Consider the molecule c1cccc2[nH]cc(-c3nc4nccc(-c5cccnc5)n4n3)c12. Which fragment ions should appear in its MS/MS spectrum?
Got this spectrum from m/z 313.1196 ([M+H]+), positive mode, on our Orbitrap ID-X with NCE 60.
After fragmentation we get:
# Abundant (30-100%)
117.0570 131.0602 116.0492
# Less abundant (5-30%)
156.0555 286.1098 174.0663 313.1210 157.0634 104.0492
# Low abundance (0-5%)
259.0986 89.0383 129.0446 183.0666 132.0679
